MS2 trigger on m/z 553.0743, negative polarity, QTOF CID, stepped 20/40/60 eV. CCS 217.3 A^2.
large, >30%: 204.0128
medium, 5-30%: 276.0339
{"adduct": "[2M-H]-", "neutral_mass": "277.0409", "formula": "C13H11NO4S", "fragments": "276.0339 C13H10NO4S-, 204.0128 C10H6NO2S-", "groups": "carboxylic acid, aniline nitrogen, sulfonamide, benzene ring", "smiles": "O=C(O)CCN1c2cccc3cccc(c23)S1(=O)=O", "name": "3-{2,2-dioxo-2lambda6-thia-3-azatricyclo[6.3.1.0,4,12]dodeca-1(12),4,6,8,10-pentaen-3-yl}propanoic acid"}
